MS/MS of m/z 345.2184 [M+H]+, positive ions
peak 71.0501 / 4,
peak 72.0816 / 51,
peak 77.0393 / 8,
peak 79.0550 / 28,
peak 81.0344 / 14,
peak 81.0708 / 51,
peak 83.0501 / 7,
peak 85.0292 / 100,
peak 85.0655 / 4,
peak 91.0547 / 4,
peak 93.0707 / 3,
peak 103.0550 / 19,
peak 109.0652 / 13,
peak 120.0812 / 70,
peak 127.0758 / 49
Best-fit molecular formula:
C20H28N2O3
For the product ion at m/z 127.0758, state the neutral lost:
C13H18N2O
Count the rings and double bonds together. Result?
8
Which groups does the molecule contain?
amide; benzene ring; pyrrolidine
Canonical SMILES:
O=C(CCC1CCCO1)NC(Cc1ccccc1)C(=O)N1CCCC1
Instrument:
Bruker timsTOF Pro 2
Energy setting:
60 eV
